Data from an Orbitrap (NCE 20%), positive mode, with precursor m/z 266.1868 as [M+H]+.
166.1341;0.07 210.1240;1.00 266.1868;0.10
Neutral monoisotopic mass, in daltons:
265.1790
What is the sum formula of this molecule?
C14H23N3O2
Fragment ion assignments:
210.1240 C10H16N3O2+; 166.1341 C9H16N3+
Characteristic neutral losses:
C4H8 (butene) to 210.1240, C5H8O2 (a Boc group, as isobutene + CO2) to 166.1341
Which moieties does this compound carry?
carbamate, pyrazole
Give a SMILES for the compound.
CC(C)c1n[nH]c2c1CN(C(=O)OC(C)(C)C)CC2
